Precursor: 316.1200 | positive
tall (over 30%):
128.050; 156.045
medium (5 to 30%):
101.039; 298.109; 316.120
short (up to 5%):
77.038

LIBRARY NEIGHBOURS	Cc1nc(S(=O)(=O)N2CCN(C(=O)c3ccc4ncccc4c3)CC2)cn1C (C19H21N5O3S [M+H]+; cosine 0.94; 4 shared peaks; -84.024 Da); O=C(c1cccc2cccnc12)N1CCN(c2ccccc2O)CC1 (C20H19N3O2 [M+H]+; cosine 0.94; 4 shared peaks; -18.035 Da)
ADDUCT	[M+H]+
CANDIDATE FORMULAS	C11H19F2NO7 (-0.7 ppm), C18H13N5O (+2.3 ppm), C9H19ClFN5O4 (+5.6 ppm); 41 CHNOPSFCl formulas within 10 ppm
FORMULA	C18H13N5O
RDBE	15
SMILES	c12ncccc1cccc2C(=O)Nc1cccc(-c2nnc[nH]2)c1
INSTRUMENT	Bruker timsTOF Pro 2
COLLISION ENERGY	20/40/60 eV combined
CCS	178.5
